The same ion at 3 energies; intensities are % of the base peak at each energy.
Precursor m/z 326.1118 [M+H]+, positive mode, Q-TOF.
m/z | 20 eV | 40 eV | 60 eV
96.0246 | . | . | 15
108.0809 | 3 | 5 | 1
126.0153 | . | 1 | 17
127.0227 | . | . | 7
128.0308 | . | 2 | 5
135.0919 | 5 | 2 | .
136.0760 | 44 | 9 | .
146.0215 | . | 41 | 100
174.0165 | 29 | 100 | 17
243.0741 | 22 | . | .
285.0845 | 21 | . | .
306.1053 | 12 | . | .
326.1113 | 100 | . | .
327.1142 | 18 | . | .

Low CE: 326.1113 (C15H15F3N3O2+) most intense. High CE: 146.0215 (C6H3F3N+) most intense.
Key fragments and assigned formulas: 306.1053 C15H14F2N3O2+; 243.0741 C11H10F3N2O+; 174.0165 C7H3F3NO+; 146.0215 C6H3F3N+; 136.0760 C8H10NO+; 126.0153 C6H2F2N+. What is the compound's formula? C15H14F3N3O2. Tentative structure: Cc1cc(C2CCCN2C(=O)c2ccc(C(F)(F)F)nc2)on1.
